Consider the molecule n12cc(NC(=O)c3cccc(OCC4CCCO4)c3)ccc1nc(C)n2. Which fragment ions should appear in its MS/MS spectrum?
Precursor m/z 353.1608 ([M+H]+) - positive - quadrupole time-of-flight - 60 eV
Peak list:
mid [5-30%]: [121.0637 80.0374 122.0715 171.0692 269.1037 170.0656 281.1034 211.0979 252.1002 81.0449 267.0884 109.0402 184.0626 142.0654]
high [30-100%]: [148.0746 239.0932 121.0289 175.0616 93.0339 150.0666]
